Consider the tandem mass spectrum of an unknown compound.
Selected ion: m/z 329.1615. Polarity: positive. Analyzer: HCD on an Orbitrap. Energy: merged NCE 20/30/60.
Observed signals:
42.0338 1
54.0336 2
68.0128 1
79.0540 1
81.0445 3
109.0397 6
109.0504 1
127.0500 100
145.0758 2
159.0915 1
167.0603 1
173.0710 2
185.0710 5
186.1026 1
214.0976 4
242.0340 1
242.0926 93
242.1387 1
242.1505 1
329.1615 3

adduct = [M+H]+
neutral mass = 328.1535
precursor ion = C17H21N4O3+
fragments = 242.0926 C13H12N3O2+, 185.0710 C11H9N2O+, 109.0397 C5H5N2O+
neutral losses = C4H9NO (morpholine) to 242.0926
formula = C17H20N4O3
rdbe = 10
groups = amide; benzene ring; morpholine; imidazole
smiles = Cc1ccc(NC(=O)c2cn(C)cn2)cc1C(=O)N1CCOCC1
